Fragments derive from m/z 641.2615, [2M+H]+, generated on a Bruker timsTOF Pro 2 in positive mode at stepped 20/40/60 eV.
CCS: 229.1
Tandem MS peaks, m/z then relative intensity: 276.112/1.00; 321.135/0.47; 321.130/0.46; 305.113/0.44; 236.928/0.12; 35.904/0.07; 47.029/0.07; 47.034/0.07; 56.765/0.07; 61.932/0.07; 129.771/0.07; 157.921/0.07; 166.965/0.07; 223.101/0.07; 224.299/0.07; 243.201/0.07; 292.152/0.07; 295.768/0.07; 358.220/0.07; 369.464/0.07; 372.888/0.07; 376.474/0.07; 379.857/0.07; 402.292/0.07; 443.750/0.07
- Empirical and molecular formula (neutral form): C18H16N4O2
- List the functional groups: amide, benzene ring, pyridine
- Which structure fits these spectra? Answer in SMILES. NC(=O)C1Cc2ccccc2CN1C(=O)c1ccc2cc[nH]c2n1
- Which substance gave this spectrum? (3S)-2-{1H-pyrrolo[2,3-b]pyridine-6-carbonyl}-1,2,3,4-tetrahydroisoquinoline-3-carboxamide
